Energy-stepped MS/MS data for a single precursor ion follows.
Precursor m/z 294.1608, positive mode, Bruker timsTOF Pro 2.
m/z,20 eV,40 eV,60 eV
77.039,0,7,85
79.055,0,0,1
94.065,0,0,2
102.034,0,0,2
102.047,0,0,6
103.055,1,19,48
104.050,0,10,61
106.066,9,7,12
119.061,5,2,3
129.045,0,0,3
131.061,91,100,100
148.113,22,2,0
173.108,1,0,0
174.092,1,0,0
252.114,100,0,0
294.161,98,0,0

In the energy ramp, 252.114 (C15H14N3O+) starts as the base peak and 131.061 (C8H7N2+) ends as it.
Adduct: [M+H]+
Formula: C18H19N3O
Smiles: O=C(Cn1ncc2ccccc21)N(c1ccccc1)C(C)C
